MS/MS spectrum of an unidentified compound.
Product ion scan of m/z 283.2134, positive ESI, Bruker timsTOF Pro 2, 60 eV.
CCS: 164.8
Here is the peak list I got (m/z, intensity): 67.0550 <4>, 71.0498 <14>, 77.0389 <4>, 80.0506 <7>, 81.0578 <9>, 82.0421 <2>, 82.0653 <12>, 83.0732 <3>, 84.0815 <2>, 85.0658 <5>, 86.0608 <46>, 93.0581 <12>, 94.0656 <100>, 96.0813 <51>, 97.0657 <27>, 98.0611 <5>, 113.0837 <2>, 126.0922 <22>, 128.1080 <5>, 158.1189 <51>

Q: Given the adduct [M+H]+, what is the neutral mass? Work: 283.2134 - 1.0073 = 282.2061 Da.
Formula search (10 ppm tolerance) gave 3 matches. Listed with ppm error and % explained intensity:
C14H26N4O2 +1.9 ppm, 100%
C11H27FN4O3 -2.1 ppm, 8%
C9H27ClN8 +5.0 ppm, 0%
Top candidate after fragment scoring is C14H26N4O2 at +1.9 ppm with RDBE 4.
Here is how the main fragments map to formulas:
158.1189 C8H16NO2+, loss of C6H11N3
97.0657 C6H9O+, loss of C8H18N4O
96.0813 C6H10N+, loss of C8H17N3O2
94.0656 C6H8N+, loss of C8H19N3O2
86.0608 C4H8NO+, loss of C10H19N3O
What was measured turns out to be CCCn1c(C)nnc1CN1CC(OC)CC1COC, i.e. C14H26N4O2.
